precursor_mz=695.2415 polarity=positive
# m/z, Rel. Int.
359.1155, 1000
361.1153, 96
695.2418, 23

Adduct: [2M+Na]+
Formula: C15H20N4O3S
Instrument: Bruker timsTOF Pro 2
Collision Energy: 20 eV
Ccs: 260.7
